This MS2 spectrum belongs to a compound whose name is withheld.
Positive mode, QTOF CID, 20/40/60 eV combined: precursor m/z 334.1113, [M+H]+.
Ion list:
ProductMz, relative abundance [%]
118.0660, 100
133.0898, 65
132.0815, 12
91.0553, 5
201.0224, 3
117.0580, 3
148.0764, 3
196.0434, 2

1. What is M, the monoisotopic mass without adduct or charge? 333.1035
2. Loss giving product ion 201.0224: C9H11N
3. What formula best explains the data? C17H19NO4S
4. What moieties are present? methoxy, aniline nitrogen, sulfonamide, benzene ring
5. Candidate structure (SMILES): COc1ccc(S(=O)(=O)N2c3ccccc3CC2C)c(OC)c1
